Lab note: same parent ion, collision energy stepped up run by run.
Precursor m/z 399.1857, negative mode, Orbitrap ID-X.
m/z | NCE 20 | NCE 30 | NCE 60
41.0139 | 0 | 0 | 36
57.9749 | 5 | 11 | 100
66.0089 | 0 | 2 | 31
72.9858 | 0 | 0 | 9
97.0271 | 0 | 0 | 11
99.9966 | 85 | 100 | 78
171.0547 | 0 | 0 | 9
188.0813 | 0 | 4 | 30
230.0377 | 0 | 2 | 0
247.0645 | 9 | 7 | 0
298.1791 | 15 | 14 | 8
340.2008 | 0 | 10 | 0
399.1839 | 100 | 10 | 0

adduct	[M-H]-
fragments	99.9966 C2H2N3S-
formula	C21H28N4O2S
smiles	CC(C)C1CCC(C(=O)NC(Cc2ccccc2)C(=O)Nc2nncs2)CC1
name	N-)(2R)-1-oxo-3-phenyl-1-(1,3,4-thiadiazol-2-ylamino)propan-2-yl(-4-propan-2-ylcyclohexane-1-carboxamide
